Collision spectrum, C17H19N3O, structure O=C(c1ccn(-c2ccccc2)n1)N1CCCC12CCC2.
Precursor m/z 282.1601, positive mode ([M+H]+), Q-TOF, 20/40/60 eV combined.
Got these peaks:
mz,intensity,formula
89.039,4,
95.086,4,C7H11+
116.050,15,
142.053,9,C9H6N2+
171.057,100,C10H7N2O+
188.083,5,C10H10N3O+
200.083,7,C11H10N3O+
282.161,25,C17H20N3O+
